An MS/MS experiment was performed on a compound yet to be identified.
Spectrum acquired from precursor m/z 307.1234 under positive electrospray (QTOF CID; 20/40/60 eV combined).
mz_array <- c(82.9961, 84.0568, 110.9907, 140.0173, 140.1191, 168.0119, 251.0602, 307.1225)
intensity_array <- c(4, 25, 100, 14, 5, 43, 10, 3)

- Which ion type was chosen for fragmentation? [M+H]+
- Molecular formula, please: C14H18N4O2S
- Tentative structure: c1c(NC(=O)CNC(=O)c2ccsc2)cnn1C(C)(C)C
